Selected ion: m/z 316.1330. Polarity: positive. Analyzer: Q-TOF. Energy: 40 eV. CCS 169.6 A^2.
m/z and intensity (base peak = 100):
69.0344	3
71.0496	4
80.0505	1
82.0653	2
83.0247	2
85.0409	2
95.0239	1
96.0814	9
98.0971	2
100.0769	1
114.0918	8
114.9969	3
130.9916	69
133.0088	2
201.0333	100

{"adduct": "[M+H]+", "precursor_ion": "C13H22N3O4S+", "formula": "C13H21N3O4S", "name": "[(3S,4S)-4-methyl-1-{[1-(oxolan-3-yl)-1H-pyrazol-4-yl]sulfonyl}pyrrolidin-3-yl]methanol", "smiles": "CC1CN(S(=O)(=O)c2cnn(C3CCOC3)c2)CC1CO"}
